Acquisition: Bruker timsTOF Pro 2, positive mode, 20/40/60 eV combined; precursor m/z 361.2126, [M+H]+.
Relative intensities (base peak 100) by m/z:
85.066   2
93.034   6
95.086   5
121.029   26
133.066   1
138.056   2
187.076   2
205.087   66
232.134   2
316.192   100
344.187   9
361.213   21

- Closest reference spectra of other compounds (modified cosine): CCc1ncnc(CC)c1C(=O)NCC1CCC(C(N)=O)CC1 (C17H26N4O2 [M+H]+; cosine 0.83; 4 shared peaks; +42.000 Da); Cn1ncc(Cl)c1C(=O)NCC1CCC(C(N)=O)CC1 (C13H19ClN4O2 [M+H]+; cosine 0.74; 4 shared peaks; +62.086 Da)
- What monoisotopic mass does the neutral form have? 360.2049
- Candidate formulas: C20H28N2O4 (+1.2 ppm), C14H30F2N2O6 (-5.2 ppm), C11H27F3N8S (+6.0 ppm); 40 CHNOPSFCl formulas within 10 ppm
- So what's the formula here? C20H28N2O4
- Annotate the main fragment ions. 316.192 C19H26NO3+, 205.087 C12H13O3+, 121.029 C7H5O2+
- Which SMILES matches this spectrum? NC(=O)C1CCC(CNC(=O)c2cccc(OCC3CCCO3)c2)CC1
